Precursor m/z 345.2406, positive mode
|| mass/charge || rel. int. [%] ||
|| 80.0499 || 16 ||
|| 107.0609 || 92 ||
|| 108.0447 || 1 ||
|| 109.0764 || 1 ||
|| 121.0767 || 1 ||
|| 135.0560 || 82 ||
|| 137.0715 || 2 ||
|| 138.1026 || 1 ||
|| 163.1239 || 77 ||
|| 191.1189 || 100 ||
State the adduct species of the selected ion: [M+H]+
Candidate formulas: C18H28N6O (+2.5 ppm), C17H33ClN4O (-2.8 ppm), C12H30F2N6O3 (-4.1 ppm), C22H32O3 (-5.3 ppm), C13H28F4N6 (+6.3 ppm); 17 CHNOPSFCl formulas within 10 ppm
What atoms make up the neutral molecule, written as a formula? C18H28N6O
What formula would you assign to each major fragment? 191.1189 C11H15N2O+; 135.0560 C7H7N2O+; 107.0609 C6H7N2+
Anyone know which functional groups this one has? amide, pyrazole
Suggested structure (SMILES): CC(C)Cn1ncc(C(=O)NCc2n[nH]c(C(C)(C)C)n2)c1C1CC1
Name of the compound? N-[(5-tert-butyl-1H-1,2,4-triazol-3-yl)methyl]-5-cyclopropyl-1-(2-methylpropyl)-1H-pyrazole-4-carboxamide
Which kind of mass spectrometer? Bruker timsTOF Pro 2
CE: 40 eV
CCS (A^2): 192.8
